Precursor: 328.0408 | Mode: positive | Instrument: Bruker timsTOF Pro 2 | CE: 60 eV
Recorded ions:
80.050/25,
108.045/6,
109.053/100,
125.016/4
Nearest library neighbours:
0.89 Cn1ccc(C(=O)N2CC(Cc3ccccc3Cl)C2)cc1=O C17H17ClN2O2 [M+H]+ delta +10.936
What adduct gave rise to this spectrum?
[M+H]+
Based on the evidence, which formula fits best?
C14H14ClNO4S
Peak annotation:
125.016 C7H6Cl+; 109.053 C6H7NO+; 108.045 C6H6NO+; 80.050 C5H6N+
Mass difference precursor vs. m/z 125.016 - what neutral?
C7H9NO4S
Connectivity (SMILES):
O=S(=O)(Nc1ccccc1O)c1cc(Cl)c(C)cc1OC
Which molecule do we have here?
5-chloro-N-(2-hydroxyphenyl)-2-methoxy-4-methylbenzene-1-sulfonamide
